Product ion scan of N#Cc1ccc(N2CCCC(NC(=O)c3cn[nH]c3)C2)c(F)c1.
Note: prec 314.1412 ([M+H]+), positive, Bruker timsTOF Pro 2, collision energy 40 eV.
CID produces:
above 30% of base peak: m/z 95.025 / 203.098
5-30%: m/z 84.081 / 147.036 / 149.052 / 161.052 / 175.067 / 178.098
below 5%: m/z 201.083
Collision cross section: 176.7
